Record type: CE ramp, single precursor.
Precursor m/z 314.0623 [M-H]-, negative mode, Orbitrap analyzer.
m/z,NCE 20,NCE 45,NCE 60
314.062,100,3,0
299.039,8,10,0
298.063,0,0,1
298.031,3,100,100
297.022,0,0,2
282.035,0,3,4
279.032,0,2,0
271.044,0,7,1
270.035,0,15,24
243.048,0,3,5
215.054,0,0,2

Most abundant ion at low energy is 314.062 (C17H10F2NO3-); at high energy it is 298.031 (C16H6F2NO3-).
Question: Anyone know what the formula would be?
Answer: C17H11F2NO3
Question: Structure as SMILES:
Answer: COc1ccc(C(=O)c2c[nH]c3cc(F)c(F)cc3c2=O)cc1
Question: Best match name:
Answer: 6,7-difluoro-3-(4-methoxybenzoyl)-1,4-dihydroquinolin-4-one
